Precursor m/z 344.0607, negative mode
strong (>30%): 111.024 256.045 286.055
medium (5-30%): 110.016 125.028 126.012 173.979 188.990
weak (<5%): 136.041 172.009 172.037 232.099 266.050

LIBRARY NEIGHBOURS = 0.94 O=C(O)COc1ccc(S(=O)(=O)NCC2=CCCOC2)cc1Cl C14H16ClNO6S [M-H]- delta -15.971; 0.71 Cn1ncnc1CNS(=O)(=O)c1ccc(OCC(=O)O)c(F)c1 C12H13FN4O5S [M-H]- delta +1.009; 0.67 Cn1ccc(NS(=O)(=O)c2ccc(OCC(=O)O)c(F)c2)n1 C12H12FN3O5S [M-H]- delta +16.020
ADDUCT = [M-H]-
NEUTRAL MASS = 345.0682
CANDIDATE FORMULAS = C14H16FNO6S (-0.8 ppm), C12H16ClF4N3S (-2.8 ppm), C13H19Cl2F2NO3 (-8.8 ppm), C9H13F6NO6 (+9.5 ppm); 93 CHNOPSFCl formulas within 10 ppm
FORMULA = C14H16FNO6S
FRAGMENTS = 286.055 C12H13FNO4S-; 256.045 C11H11FNO3S-; 188.990 C6H4FNO3S-
GROUPS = carboxylic acid; sulfonamide; benzene ring; aryl fluoride
SMILES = O=C(O)COc1ccc(S(=O)(=O)NCC2=CCCOC2)cc1F
INSTRUMENT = Bruker timsTOF Pro 2
COLLISION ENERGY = 40 eV
CCS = 181.3
